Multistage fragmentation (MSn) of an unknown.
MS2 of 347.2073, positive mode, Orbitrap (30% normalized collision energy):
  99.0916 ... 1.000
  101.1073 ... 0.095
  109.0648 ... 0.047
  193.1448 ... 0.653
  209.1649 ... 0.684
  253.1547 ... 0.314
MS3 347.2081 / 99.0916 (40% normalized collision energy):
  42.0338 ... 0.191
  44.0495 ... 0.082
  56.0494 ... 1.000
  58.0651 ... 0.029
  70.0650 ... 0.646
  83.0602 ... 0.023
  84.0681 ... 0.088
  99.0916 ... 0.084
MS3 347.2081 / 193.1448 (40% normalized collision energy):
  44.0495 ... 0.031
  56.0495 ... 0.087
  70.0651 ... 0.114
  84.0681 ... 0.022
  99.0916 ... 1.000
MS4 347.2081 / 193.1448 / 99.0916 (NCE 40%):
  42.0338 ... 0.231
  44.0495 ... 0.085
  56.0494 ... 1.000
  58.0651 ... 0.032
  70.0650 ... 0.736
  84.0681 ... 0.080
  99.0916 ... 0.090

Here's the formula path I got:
C18H27N4O3+, minus C13H16N2O3 gives C5H11N2+
C18H27N4O3+, minus C8H10O3 gives C10H17N4+, minus C5H6N2 gives C5H11N2+
Question: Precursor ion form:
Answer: [M+H]+
Question: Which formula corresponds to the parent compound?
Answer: C18H26N4O3
Question: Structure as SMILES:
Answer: O=C(O)C(C(=O)N1CCN(CCc2cnccn2)CC1)C1CCCC1
